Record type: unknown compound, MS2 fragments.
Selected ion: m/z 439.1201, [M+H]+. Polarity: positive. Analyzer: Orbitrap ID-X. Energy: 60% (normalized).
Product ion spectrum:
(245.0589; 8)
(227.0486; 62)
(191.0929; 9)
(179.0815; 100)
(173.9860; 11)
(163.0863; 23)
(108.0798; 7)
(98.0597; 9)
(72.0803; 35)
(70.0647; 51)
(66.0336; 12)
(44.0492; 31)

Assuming [M+H]+, subtracting the adduct gives 439.1201 - 1.0073 = 438.1128 Da for the neutral.
Candidates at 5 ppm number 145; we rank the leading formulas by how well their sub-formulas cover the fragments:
C19H23ClN4O4S -0.1 ppm, 98%
C16H17F2N8O3P -0.2 ppm, 98%
C18H23N4O5PS +0.3 ppm, 98%
C16H26N2O8S2 -0.5 ppm, 98%
C17H17ClF2N8O2 -0.6 ppm, 98%
Same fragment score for C19H23ClN4O4S and C16H26N2O8S2; reported formula C19H23ClN4O4S (error -0.1 ppm, RDBE 10).
Identify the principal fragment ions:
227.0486 C9H11N2O3S+, loss of C10H13ClN2O
163.0863 C9H11N2O+, loss of C10H13ClN2O3S
98.0597 C5H8NO+, loss of C14H16ClN3O3S
72.0803 C4H10N+, loss of C15H14ClN3O4S
70.0647 C4H8N+, loss of C15H16ClN3O4S; pyrrolinium (proline/pyrrolidine immonium)
66.0336 C4H4N+, loss of C15H20ClN3O4S
44.0492 C2H6N+, loss of C17H18ClN3O4S
Substructure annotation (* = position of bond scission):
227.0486 *S(=O)(=O)c1c[nH]c(C(=O)N2CCCC2)c1
163.0863 *c1c[nH]c(C(=O)N2CCCC2)c1
98.0597 *C(=O)N1CCCC1
72.0803 *N1CCCC1
Which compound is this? N-(5-CHLORO-2-METHYLPHENYL)-2-[N-METHYL5-(PYRROLIDINE-1-CARBONYL)-1H-PYRROLE-3-SULFONAMIDO]ACETAMIDE, C19H23ClN4O4S, SMILES c1(S(=O)(=O)N(C)CC(=O)Nc2cc(Cl)ccc2C)c[nH]c(C(=O)N2CCCC2)c1.
